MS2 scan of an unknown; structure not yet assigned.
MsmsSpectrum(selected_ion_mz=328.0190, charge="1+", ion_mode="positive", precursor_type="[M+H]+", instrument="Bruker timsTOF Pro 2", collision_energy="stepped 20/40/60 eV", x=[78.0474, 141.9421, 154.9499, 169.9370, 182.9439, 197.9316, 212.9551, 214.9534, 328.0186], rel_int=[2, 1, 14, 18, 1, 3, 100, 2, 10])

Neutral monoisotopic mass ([M+H]+): 328.0190 - 1.0073 = 327.0117 Da
Elemental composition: C13H14BrNO4, +3.4 ppm, RDBE 7.
Key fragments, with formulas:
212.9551 C8H6BrO2+, loss of C5H9NO2
197.9316 C7H3BrO2+, loss of C6H12NO2
169.9370 C6H3BrO+, loss of C7H12NO3
154.9499 C6H4Br+, loss of C7H11NO4
Bond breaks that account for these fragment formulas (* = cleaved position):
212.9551 *C(=O)c1ccc(Br)cc1OC
197.9316 *Oc1cc(Br)ccc1C(*)=O
169.9370 *Oc1cc(Br)ccc1*
154.9499 *c1ccc(Br)cc1*
Confirmed: c1(OC)cc(Br)ccc1C(=O)N1CCC(C(=O)O)C1 (C13H14BrNO4).
